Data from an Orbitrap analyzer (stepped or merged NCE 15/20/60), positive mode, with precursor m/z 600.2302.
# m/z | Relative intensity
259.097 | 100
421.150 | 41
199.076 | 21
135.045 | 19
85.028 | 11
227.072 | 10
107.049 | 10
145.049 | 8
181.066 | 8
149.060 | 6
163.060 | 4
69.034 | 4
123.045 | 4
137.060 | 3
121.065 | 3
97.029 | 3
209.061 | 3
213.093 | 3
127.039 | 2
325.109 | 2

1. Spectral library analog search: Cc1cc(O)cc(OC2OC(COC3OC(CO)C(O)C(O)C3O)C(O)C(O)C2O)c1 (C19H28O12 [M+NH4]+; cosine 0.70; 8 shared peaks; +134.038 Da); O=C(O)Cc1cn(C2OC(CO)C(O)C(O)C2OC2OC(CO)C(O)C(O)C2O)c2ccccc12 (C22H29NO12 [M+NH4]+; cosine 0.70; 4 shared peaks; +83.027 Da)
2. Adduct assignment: [M+NH4]+
3. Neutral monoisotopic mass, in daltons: 582.1949
4. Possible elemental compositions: C17H34F3N8O7PS (+0.5 ppm), C27H31ClF4N6S (+1.4 ppm), C27H34O14 (+2.6 ppm), C29H38Cl2FN2O3P (-3.0 ppm); 348 CHNOPSFCl formulas within 5 ppm
5. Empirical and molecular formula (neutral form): C27H34O14
6. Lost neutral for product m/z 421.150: C6H13NO5
7. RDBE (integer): 11
8. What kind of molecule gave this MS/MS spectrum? Stilbenes
9. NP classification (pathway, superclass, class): Shikimates and Phenylpropanoids / Stilbenoids / Monomeric stilbenes
10. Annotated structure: COc1cc(C=Cc2cc(O)cc(OC3OC(CO)C(O)C(O)C3O)c2)ccc1OC1OC(CO)C(O)C(O)C1O
11. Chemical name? Gnetifolin K
12. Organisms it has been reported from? Gnetum gnemon
